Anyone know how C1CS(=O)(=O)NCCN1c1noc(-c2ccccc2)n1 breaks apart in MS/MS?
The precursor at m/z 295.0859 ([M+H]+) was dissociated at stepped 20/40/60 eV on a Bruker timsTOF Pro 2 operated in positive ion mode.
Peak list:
295.0882 999 C12H15N4O3S+
252.0815 396 C11H14N3O2S+
218.1194 118 C11H14N4O+
188.0840 692
162.0587 55
138.0604 53 C4H12NO2S+
105.0354 450
77.0417 859
